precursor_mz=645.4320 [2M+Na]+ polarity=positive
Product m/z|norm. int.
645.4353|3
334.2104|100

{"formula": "C16H29N3O3", "fragments": "334.2104 C16H29N3NaO3+", "instrument": "Bruker timsTOF Pro 2", "collision_energy": "20 eV", "ccs": "265.3"}
